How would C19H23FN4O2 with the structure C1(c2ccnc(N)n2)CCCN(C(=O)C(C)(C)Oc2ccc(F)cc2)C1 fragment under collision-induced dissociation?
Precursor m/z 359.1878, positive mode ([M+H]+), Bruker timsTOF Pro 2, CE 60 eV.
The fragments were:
95.029:302[C6H4F+] 120.081:247[C8H10N+] 122.072:999[C6H8N3+] 134.072:297[C7H8N3+] 136.088:605 145.077:249 146.073:406 147.080:901[C10H11O+] 148.087:509[C8H10N3+] 160.087:347[C9H10N3+] 162.103:878[C9H12N3+] 177.115:280
